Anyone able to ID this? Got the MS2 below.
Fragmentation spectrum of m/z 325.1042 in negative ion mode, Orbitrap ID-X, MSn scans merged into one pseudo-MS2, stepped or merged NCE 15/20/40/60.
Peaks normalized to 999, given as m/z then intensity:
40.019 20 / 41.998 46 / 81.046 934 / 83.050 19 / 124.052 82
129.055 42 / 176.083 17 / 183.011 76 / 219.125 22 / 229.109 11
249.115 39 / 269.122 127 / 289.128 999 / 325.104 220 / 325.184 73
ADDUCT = [M+Cl]-
NEUTRAL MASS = 290.1354
PRECURSOR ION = C12H17ClF3N4O-
FRAGMENTS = 289.128 C12H16F3N4O-, 269.122 C12H15F2N4O-, 124.052 C5H6N3O-, 81.046 C4H5N2-, 41.998 CNO-
NEUTRAL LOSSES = ClH (hydrogen chloride) to 289.128
DIAGNOSTIC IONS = 41.998 = cyanate
FORMULA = C12H17F3N4O
RDBE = 5
GROUPS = amide, tertiary amine, piperidine, imidazole, trifluoromethyl
SMILES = Cc1ncc(C(=O)NC2CCN(CC(F)(F)F)CC2)[nH]1
